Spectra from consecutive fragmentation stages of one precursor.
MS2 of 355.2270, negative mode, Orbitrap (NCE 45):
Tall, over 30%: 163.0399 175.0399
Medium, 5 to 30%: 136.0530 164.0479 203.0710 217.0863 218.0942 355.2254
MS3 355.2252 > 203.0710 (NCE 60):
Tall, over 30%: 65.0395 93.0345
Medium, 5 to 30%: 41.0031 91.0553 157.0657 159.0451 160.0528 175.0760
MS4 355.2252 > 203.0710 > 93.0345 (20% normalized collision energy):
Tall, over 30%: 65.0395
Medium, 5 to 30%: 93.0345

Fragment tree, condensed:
C23H31O3- -(C11H20)-> C12H11O3- -(C6H6O2)-> C6H5O-
ADDUCT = [M-H]-
FORMULA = C23H32O3
CLASS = Lipids and lipid-like molecules > Prenol lipids > Sesquiterpenoids
SMILES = CC(C)=CCCC(C)=CCCC(C)=CCc1c(O)cc(C)c(C=O)c1O
NAME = Ilicicolin B
REPORTED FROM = Neonectria coccinea, Nectria selenosporii, Albatrellus ovinus
